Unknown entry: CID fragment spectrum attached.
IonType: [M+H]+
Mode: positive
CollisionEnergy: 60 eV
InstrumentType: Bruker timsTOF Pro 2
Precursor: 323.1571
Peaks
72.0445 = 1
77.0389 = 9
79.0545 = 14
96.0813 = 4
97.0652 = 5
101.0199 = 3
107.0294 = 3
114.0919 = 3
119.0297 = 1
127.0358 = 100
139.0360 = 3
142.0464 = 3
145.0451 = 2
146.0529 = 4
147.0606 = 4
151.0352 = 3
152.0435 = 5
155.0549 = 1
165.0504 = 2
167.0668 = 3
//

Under [M+H]+, neutral M equals 323.1571 - 1.0073 = 322.1498 Da.
Mass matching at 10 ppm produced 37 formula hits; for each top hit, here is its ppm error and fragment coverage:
C10H20F2N8S -0.5 ppm, 88%
C17H20F2N2O2 +1.7 ppm, 100%
C10H17F3N8O +6.5 ppm, 93%
C16H22N2O5 -9.5 ppm, 88%
C12H18F4N6 -9.6 ppm, 89%
Consensus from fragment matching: C17H20F2N2O2 (+1.7 ppm error, RDBE 8).
Breaking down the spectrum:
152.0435 C9H6F2+, loss of C8H15N2O2
147.0606 C10H8F+, loss of C7H13FN2O2
146.0529 C10H7F+, loss of C7H14FN2O2
127.0358 C7H5F2+, loss of C10H16N2O2
114.0919 C6H12NO+, loss of C11H9F2NO
97.0652 C6H9O+, loss of C11H12F2N2O
96.0813 C6H10N+, loss of C11H11F2NO2
79.0545 C6H7+, loss of C11H14F2N2O2
77.0389 C6H5+, loss of C11H16F2N2O2; phenyl
It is 1-[cyclopropyl(2,5-difluorophenyl)methyl]-3-{7-oxabicyclo[2.2.1]heptan-2-yl}urea, C17H20F2N2O2; SMILES string O=C(NC1CC2CCC1O2)NC(c1cc(F)ccc1F)C1CC1.
A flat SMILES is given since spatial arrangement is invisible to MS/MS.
